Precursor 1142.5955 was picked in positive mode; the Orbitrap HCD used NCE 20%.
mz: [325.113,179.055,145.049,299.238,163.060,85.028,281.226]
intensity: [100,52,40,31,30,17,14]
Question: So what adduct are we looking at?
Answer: [M+NH4]+
Question: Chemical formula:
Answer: C53H88O25
Question: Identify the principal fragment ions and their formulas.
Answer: 325.113 C12H21O10+, 299.238 C21H31O+, 281.226 C21H29+, 179.055 C6H11O6+, 163.060 C6H11O5+, 145.049 C6H9O4+, 85.028 C4H5O2+
Question: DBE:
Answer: 10
Question: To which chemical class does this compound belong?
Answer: Lipids and lipid-like molecules > Steroids and steroid derivatives > Steroidal glycosides
Question: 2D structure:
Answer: OC1C(OCC2OC(OCC3OC(OC4C(C)OC(OC5C(C)OC(OC6CCC7(C)C(=CCC8C7CCC7(C)C(C(C)O)CCC87O)C6)CC5OC)C(O)C4OC)C(O)C(O)C3O)C(O)C(O)C2O)OC(CO)C(O)C1O
